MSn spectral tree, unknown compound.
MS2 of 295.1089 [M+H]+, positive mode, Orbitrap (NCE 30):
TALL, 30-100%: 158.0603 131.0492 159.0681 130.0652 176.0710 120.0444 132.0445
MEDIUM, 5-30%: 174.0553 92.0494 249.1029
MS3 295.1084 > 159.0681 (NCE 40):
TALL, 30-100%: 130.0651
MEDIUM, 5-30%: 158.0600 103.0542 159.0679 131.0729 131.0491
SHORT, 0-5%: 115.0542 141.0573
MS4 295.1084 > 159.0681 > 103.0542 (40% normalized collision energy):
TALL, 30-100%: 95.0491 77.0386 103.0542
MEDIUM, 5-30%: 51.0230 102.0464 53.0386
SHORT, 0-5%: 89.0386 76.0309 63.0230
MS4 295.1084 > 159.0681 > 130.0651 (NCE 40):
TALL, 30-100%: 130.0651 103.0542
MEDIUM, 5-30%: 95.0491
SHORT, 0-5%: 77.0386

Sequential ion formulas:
C17H15N2O3+ -(C7H6NO2)-> C10H9NO+ -(C2H2NO)-> C8H7+
C17H15N2O3+ -(C7H6NO2)-> C10H9NO+ -(CHO)-> C9H8N+
Q: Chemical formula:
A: C17H14N2O3
Q: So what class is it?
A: 1-benzopyrans
Q: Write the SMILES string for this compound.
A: O=C(Nc1ccccc1)C12CC1C(=NO)c1ccccc1O2
Q: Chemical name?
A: PHCCC
